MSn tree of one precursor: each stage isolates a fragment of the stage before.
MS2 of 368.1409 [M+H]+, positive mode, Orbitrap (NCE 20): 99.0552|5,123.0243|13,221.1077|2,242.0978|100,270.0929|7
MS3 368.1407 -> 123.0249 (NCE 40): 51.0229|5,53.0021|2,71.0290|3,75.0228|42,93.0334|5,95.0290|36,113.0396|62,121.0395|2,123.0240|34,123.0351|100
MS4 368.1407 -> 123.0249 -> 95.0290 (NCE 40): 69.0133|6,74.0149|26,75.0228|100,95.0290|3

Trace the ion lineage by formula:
C20H19FN3O3+ -(C13H15N3O2)-> C7H4FO+ -(CO)-> C6H4F+
1. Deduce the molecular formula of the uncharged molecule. C20H18FN3O3
2. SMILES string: Cc1cc(NC(=O)C(Cc2ccccc2)NC(=O)c2ccccc2F)no1
